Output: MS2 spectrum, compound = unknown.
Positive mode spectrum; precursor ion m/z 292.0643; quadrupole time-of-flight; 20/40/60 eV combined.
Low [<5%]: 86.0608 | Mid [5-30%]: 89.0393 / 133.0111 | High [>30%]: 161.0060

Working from [M+H]+: M = 292.0643 - 1.0073 = 291.0570 Da.
Of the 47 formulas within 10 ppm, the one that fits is C14H13NO4S (+1.7 ppm, RDBE 9).
Fragment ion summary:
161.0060 C9H5OS+, loss of C5H9NO3
133.0111 C8H5S+, loss of C6H9NO4
Answer: C14H13NO4S, O=C(O)C1COCCN1C(=O)c1cc2ccccc2s1
